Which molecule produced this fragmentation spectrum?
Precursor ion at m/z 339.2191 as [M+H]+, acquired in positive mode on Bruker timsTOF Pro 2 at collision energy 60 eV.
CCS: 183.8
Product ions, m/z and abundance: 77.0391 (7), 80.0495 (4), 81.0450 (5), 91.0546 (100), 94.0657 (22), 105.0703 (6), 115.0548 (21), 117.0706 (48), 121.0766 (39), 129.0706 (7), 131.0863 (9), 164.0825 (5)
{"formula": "C20H26N4O", "smiles": "O=C(NC1CCc2[nH]ncc2C1)N1CCCC1CCc1ccccc1", "name": "2-(2-phenylethyl)-N-(4,5,6,7-tetrahydro-1H-indazol-5-yl)pyrrolidine-1-carboxamide"}
